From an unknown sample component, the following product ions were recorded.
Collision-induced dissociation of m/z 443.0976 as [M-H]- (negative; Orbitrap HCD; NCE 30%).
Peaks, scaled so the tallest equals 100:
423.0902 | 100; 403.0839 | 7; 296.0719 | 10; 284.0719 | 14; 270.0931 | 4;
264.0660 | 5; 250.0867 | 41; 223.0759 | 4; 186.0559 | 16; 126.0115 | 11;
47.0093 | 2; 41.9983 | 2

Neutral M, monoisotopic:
444.1052
The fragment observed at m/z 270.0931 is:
C16H13FNO2-
Identify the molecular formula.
C23H19ClF2N2O3
What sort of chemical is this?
Benzoyl derivatives
Which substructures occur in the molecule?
amide; benzene ring; piperidine; furan; aryl chloride
Propose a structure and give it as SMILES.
N(C(=O)C1CN(C(=O)c2cccc(-c3ccco3)c2)CC(F)(F)C1)c1ccc(Cl)cc1
